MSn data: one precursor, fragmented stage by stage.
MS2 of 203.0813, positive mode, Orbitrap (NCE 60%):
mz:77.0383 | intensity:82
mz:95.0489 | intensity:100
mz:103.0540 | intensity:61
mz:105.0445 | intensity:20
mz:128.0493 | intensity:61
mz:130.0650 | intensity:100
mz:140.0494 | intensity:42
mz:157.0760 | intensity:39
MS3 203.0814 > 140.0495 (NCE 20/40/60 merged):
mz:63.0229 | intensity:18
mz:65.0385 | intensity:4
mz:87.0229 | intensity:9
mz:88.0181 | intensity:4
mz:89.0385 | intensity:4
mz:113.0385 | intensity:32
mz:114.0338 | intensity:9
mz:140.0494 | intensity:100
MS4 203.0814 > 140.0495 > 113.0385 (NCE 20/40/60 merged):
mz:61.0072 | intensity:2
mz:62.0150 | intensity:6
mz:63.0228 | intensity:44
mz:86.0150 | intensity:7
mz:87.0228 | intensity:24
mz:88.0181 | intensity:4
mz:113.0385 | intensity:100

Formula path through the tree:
C11H11N2O2+ -(CH5NO2)-> C10H6N+ -(CHN)-> C9H5+
Q: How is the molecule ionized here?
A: [M+H]+
Q: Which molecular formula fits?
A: C11H10N2O2
Q: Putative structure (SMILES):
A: O=C(O)Cn1ccc(-c2ccccc2)n1
Q: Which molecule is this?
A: (3-phenyl-1H-pyrazol-1-yl)acetic acid
